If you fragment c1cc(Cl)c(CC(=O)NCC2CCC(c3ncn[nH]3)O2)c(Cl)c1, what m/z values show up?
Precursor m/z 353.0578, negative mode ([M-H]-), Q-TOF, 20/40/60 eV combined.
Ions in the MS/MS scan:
strong (>30%): 108.057 [C5H6N3-] 158.977 [C7H5Cl2-] 167.095 [C7H11N4O-] 193.073 [C8H9N4O2-] 353.057 [C15H15Cl2N4O2-]
weak (<5%): 194.082 [C8H10N4O2-] 317.083 [C15H14ClN4O2-]
Ion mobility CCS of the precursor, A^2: 186.7
